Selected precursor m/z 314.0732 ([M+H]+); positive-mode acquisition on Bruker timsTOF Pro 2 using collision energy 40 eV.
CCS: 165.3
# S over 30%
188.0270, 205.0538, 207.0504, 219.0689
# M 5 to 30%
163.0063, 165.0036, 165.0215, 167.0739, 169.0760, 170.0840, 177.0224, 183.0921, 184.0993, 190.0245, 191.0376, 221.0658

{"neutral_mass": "313.0652", "precursor_ion": "C13H17ClN3O2S+", "fragments": "219.0689 C12H12ClN2+; 205.0538 C11H10ClN2+; 188.0270 C9H6N3S+; 167.0739 C12H9N+; 163.0063 C8H4ClN2+", "formula": "C13H16ClN3O2S", "rdbe": "7", "groups": "aniline nitrogen, nitrile, sulfonamide, benzene ring, pyrrolidine, aryl chloride", "smiles": "CNS(=O)(=O)CC1CCCN1c1ccc(Cl)cc1C#N", "name": "1-[1-(4-chloro-2-cyanophenyl)pyrrolidin-2-yl]-N-methylmethanesulfonamide"}
